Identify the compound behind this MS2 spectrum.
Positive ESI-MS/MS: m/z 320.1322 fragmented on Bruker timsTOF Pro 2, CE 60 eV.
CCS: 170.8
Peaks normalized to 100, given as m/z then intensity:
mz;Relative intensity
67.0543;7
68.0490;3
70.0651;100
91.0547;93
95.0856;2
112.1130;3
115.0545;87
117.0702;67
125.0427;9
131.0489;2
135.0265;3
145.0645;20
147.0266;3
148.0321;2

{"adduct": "[M+H-H2O]+", "formula": "C17H23NO4S", "name": "2-[2-(2-hydroxypropyl)pyrrolidine-1-carbonyl]-5-methyl-2,3-dihydro-1lambda6-benzothiophene-1,1-dione", "smiles": "Cc1ccc2c(c1)CC(C(=O)N1CCCC1CC(C)O)S2(=O)=O"}
